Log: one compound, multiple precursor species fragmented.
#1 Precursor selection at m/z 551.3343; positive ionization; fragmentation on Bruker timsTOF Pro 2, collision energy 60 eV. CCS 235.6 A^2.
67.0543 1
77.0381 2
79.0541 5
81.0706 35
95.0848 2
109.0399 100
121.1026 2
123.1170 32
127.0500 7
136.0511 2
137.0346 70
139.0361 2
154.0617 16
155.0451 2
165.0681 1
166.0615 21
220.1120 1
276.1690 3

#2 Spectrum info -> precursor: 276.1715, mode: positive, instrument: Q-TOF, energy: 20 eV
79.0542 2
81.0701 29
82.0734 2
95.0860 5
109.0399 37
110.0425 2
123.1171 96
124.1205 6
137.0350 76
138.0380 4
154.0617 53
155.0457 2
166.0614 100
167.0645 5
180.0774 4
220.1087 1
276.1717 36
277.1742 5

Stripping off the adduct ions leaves 275.1635 from 551.3343 as [2M+H]+, 275.1642 from 276.1715 as [M+H]+.
1. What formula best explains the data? C15H21N3O2
2. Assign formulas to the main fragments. from the [2M+H]+ precursor, 166.0615 C7H8N3O2+, 137.0346 C6H5N2O2+, 123.1170 C9H15+, 109.0399 C5H5N2O+, 81.0706 C6H9+
3. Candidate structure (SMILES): COc1cncc(C(=O)N2CC3(CCC3)C2C(C)C)n1
4. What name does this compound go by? 2-(6-methoxypyrazine-2-carbonyl)-1-(propan-2-yl)-2-azaspiro[3.3]heptane
